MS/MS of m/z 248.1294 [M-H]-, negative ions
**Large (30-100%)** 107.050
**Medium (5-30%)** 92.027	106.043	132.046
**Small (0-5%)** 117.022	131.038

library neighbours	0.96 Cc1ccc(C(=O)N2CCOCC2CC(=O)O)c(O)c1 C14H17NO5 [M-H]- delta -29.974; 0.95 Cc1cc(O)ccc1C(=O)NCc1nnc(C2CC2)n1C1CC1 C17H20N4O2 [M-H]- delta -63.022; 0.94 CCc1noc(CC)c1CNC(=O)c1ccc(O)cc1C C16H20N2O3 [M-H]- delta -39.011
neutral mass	249.1365
candidate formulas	C14H19NO3 (+0.7 ppm), C11H20FNO4 (-3.9 ppm), C12H16FN5 (-9.2 ppm); 8 CHNOPSFCl formulas within 10 ppm
formula	C14H19NO3
smiles	Cc1cc(O)ccc1C(=O)NC1CCCC1CO
name	4-hydroxy-N-[2-(hydroxymethyl)cyclopentyl]-2-methylbenzamide
instrument	Bruker timsTOF Pro 2
collision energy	60 eV
ccs	178.9
